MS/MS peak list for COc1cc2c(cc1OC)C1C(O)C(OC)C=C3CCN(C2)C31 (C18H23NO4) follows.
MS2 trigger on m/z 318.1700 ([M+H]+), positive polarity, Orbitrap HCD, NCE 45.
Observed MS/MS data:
{"mz": [82.065, 126.091, 161.060, 162.068, 165.091, 193.086, 236.108, 237.115, 238.087, 252.102, 253.110, 254.118, 268.134, 270.113, 271.121, 286.144],
 "intensity": [9, 13, 6, 100, 10, 32, 12, 19, 7, 6, 7, 8, 7, 12, 14, 10],
 "ion": ["C5H8N+", "C7H12NO+", "C10H9O2+", "C10H10O2+", "C10H13O2+", "C11H13O3+", "C16H14NO+", "C16H15NO+", "C15H12NO2+", "C16H14NO2+", "C16H15NO2+", "C16H16NO2+", "C17H18NO2+", "C16H16NO3+", "C16H17NO3+", "C17H20NO3+"]}
